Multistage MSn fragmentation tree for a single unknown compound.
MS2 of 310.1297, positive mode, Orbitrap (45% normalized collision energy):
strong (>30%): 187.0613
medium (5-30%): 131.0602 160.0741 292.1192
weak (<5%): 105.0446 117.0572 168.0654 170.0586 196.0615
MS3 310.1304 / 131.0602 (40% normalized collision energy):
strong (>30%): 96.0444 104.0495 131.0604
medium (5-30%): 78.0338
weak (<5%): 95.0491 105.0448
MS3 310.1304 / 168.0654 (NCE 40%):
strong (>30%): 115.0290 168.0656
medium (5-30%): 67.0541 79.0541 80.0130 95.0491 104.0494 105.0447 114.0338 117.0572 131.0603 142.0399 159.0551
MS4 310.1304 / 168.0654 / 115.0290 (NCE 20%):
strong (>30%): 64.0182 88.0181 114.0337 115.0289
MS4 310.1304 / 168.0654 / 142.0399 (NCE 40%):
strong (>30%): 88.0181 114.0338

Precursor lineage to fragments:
C16H16N5O2+, minus C8H9N3O2 gives C8H7N2+
adduct	[M+H]+
formula	C16H15N5O2
smiles	O=C(Nc1cn[nH]c1-c1ccccn1)c1noc2c1CCCC2
